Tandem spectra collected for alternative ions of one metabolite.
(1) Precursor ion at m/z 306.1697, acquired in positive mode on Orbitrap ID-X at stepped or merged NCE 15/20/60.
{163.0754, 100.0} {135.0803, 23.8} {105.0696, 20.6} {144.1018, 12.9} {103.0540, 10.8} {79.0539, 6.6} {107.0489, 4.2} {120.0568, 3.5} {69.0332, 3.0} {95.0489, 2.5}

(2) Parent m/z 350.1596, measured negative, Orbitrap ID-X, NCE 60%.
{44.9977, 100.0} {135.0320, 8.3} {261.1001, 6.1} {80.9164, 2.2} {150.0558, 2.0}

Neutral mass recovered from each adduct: 305.1624 from 306.1697 as [M+H]+; 305.1614 from 350.1596 as [M+HCOO]-.
- What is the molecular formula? C17H23NO4
- Major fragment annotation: from the [M+HCOO]- precursor, 261.1001 C14H15NO4-
- What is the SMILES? CCC1OCCC1C(=O)NC1CCOc2ccc(OC)cc21
